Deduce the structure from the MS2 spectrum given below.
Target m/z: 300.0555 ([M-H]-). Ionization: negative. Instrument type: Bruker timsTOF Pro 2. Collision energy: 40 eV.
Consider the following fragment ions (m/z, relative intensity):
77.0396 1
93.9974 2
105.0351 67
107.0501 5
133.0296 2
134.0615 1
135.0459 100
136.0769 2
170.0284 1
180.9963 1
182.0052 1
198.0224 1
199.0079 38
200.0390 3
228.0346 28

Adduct [M-H]- -> M = 300.0555 + 1.0073 = 301.0628 Da
49 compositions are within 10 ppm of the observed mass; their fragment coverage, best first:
C13H11N5O2S -1.9 ppm, 100%
C12H15NO6S +2.6 ppm, 100%
C14H12N3O3P +3.8 ppm, 100%
Tie-break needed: C12H15NO6S = C13H11N5O2S on fragment coverage. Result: C12H15NO6S (+2.6 ppm, RDBE 6).
Explained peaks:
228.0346 C9H10NO4S-, loss of C3H4O2
199.0079 C8H7O4S-, loss of C4H7NO2
135.0459 C8H7O2-, loss of C4H7NO4S
107.0501 C7H7O-, loss of C5H7NO5S
105.0351 C7H5O-, loss of C5H9NO5S
Identified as Cc1cc2c(cc1S(=O)(=O)N(C)C(C)C(=O)O)OCO2 (molecular formula C12H15NO6S).
